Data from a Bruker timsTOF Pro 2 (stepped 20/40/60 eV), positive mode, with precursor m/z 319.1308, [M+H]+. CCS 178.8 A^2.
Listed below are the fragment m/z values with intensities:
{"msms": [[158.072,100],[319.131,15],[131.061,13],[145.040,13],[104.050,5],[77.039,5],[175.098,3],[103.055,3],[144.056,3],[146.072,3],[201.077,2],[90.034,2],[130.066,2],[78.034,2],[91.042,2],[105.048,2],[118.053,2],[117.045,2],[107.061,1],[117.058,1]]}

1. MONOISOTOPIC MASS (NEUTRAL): 318.1229
2. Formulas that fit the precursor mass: C17H14N6O (+1.9 ppm), C11H24FO7P (-2.7 ppm), C9H24ClN4O4P (+3.6 ppm), C13H19F5O3 (-6.0 ppm); 55 CHNOPSFCl formulas within 10 ppm
3. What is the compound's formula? C17H14N6O
4. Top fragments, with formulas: 158.072 C9H8N3+, 145.040 C8H5N2O+, 77.039 C6H5+
5. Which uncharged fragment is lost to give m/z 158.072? C8H7N3O
6. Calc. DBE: 14
7. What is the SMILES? O=C(NCc1ccc(-n2cccn2)nc1)c1n[nH]c2ccccc12
